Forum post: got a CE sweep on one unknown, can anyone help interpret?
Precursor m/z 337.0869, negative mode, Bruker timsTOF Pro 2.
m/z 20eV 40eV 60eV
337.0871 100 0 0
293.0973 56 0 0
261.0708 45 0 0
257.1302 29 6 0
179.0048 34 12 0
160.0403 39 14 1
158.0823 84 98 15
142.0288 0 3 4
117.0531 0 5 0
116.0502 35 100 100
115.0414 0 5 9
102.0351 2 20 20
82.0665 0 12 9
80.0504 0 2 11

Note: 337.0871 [C15H17N2O5S-] is the top peak at low CE, replaced by 116.0502 [C8H6N-] once the energy is high.
Q: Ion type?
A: [M-H]-
Q: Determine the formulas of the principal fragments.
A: 293.0973 C14H17N2O3S-; 261.0708 C13H13N2O2S-; 179.0048 C8H5NO2S-; 158.0823 C7H12NO3-; 116.0502 C8H6N-; 102.0351 C7H4N-; 82.0665 C5H8N-; 80.0504 C5H6N-
Q: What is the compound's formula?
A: C15H18N2O5S
Q: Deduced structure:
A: COCC1(C(=O)O)CCCN1S(=O)(=O)Cc1cccc(C#N)c1
